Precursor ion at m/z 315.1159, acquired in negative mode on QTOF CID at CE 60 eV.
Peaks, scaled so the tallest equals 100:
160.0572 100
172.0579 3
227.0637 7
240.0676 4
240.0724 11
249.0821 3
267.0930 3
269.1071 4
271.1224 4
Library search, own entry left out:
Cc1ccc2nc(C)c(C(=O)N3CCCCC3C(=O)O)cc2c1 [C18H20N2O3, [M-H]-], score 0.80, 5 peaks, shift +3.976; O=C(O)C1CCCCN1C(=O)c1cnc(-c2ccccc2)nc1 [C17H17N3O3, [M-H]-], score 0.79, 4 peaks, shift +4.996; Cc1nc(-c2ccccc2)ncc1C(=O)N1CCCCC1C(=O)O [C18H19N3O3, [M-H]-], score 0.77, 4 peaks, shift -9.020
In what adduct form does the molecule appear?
[M-H]-
What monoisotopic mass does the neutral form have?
316.1223
Empirical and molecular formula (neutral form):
C17H17FN2O3
What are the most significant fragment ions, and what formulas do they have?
269.1071 C16H14FN2O-, 267.0930 C16H12FN2O-, 240.0724 C14H9FN2O-, 240.0676 C14H10NO3-, 227.0637 C13H8FN2O-, 172.0579 C11H7FN-, 160.0572 C10H7FN-
Q: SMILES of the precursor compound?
Cc1nc2cc(F)ccc2cc1C(=O)N1CCCCC1C(=O)O
